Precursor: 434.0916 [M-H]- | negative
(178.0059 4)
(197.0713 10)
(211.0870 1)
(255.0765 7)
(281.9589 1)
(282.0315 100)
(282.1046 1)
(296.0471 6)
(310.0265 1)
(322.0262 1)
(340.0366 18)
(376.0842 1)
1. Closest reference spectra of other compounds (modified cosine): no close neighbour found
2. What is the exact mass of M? 435.0986
3. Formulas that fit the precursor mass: C23H18ClN3O4 (+0.7 ppm), C18H21ClF3N3O2S (-1.5 ppm), C11H18ClF4N9OS (+2.1 ppm), C13H18F5N5O4S (-2.5 ppm), C14H22F4N3O4PS (-3.7 ppm); 124 CHNOPSFCl formulas within 5 ppm
4. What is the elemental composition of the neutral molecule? C23H18ClN3O4
5. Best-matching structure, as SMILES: c1ccnc(NC(c2ccccc2OCC(=O)O)c2cc(Cl)c3cccnc3c2O)c1
6. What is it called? Mcl1-IN-1
7. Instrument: Orbitrap ID-X
8. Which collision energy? NCE 20%
